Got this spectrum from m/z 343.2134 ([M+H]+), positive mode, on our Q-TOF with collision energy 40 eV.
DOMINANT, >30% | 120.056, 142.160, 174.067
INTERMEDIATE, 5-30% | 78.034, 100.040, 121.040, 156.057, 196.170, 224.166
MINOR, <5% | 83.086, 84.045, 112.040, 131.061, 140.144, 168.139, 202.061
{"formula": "C19H26N4O2", "smiles": "CC(C)CC1CCCN(C(=O)CCc2nc(-c3ccccn3)no2)C1"}
